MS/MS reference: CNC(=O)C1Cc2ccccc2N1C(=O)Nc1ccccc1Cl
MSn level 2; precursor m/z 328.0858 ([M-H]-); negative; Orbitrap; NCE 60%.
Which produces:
90.0342;3  116.0499;100  118.0655;7  126.0108;16  144.0447;18  157.0762;5  173.0710;2  175.0868;16
